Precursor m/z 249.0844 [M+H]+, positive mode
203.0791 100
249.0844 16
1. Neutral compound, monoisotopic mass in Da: 248.0773
2. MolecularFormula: C10H11F3N2O2
3. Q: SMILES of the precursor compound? O=C(O)Cn1nc(C(F)(F)F)c2c1CCCC2
4. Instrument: Orbitrap ID-X
5. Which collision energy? NCE 30%
